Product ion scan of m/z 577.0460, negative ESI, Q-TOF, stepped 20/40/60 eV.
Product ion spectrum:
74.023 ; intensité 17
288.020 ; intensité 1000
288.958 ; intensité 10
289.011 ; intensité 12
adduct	[2M-H]-
formula	C12H13Cl2NO3
fragments	288.020 C12H12Cl2NO3-
rdbe	6
smiles	C(c1ccc(Cl)cc1Cl)C(C)C(=O)NCC(=O)O
name	2-{2-[(2,4-dichlorophenyl)methyl]propanamido}acetic acid
